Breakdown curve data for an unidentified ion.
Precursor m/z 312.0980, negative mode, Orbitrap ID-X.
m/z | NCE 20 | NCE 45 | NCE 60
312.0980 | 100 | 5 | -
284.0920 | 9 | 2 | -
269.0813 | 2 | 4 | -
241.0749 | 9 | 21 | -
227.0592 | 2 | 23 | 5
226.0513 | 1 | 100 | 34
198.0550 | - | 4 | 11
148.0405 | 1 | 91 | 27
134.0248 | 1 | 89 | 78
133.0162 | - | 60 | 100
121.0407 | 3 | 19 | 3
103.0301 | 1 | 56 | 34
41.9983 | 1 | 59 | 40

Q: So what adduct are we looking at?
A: [M-H]-
Q: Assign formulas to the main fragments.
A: 148.0405 C8H6NO2-, 121.0407 C6H5N2O-, 103.0301 C6H3N2-, 41.9983 CNO-
Q: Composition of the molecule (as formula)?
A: C16H15N3O4
Q: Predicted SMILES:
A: COc1cc(C=NNC(=O)c2ccncc2)ccc1OC(C)=O
